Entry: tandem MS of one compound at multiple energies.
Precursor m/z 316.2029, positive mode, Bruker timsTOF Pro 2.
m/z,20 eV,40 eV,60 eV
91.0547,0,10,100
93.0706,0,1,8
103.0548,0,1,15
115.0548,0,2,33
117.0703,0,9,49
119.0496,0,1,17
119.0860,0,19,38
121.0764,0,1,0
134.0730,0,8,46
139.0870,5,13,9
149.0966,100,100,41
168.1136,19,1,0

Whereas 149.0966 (C10H13O+) is the most intense fragment under gentle conditions, 91.0547 (C7H7+) prevails under harsh ones.
Adduct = [M+H]+
Fragments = 168.1136 C8H14N3O+; 149.0966 C10H13O+; 139.0870 C7H11N2O+; 134.0730 C7H8N3+; 119.0860 C9H11+; 119.0496 C8H7O+; 117.0703 C9H9+; 115.0548 C9H7+
Formula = C18H25N3O2
Name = {[(2R,3S)-2-(1H-imidazol-2-yl)oxolan-3-yl]methyl}[1-(4-methoxy-3-methylphenyl)ethyl]amine
Smiles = COc1ccc(C(C)NCC2CCOC2c2ncc[nH]2)cc1C
